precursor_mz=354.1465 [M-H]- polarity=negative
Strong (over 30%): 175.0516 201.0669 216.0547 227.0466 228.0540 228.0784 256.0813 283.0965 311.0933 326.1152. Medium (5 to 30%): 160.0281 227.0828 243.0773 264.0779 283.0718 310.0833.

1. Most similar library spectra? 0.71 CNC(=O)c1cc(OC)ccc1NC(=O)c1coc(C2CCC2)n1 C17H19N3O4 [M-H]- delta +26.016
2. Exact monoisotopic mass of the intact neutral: 355.1532
3. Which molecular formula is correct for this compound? C19H21N3O4
4. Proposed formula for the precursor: C19H20N3O4-
5. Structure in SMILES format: COc1ccc(NC(=O)c2coc(C3CCC3)n2)c(C(=O)NC2CC2)c1
6. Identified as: 2-cyclobutyl-N-[2-(cyclopropylcarbamoyl)-4-methoxyphenyl]-1,3-oxazole-4-carboxamide
7. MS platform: Bruker timsTOF Pro 2
8. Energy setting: 40 eV
9. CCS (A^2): 190.8
